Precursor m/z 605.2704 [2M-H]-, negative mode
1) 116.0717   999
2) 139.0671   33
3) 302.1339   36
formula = C13H19F2N3O3
fragments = 139.0671 C7H8FN2-, 116.0717 C5H10NO2-
rdbe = 5
groups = carboxylic acid; amide; pyrazole
smiles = Cc1nn(C(F)F)c(C)c1CC(=O)NC(C(=O)O)C(C)C
instrument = Bruker timsTOF Pro 2
collision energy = 60 eV
ccs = 238.4
